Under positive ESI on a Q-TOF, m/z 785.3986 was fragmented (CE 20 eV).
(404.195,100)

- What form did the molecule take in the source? [2M+Na]+
- Anyone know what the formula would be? C22H27N3O3
